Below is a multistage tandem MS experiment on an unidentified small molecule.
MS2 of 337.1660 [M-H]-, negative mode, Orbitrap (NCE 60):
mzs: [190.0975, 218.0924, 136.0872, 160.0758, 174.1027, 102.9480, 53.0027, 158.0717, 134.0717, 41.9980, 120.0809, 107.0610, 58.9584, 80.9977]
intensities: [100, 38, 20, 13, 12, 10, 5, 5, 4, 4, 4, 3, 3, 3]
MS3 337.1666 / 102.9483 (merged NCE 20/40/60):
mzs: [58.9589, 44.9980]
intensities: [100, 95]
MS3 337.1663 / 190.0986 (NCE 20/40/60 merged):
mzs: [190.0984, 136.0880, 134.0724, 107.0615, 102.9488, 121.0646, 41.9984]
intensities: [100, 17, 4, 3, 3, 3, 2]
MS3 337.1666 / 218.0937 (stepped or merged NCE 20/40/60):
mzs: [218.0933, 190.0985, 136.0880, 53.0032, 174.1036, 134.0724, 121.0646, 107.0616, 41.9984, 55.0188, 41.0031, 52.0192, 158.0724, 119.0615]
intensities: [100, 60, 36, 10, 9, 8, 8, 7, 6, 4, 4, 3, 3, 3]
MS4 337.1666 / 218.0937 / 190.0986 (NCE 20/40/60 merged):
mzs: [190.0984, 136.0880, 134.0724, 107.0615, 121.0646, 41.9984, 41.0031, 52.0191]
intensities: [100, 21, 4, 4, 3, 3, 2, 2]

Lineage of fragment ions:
C19H21N4O2-, minus C9H9NO gives C10H12N3O-
C19H21N4O2-, minus C8H9N gives C11H12N3O2-, minus CO gives C10H12N3O-
Based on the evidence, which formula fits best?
C19H22N4O2
Candidate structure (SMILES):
Cc1ccc(N2CC(C(=O)Nc3c4c(nn3C)CCC4)CC2=O)cc1
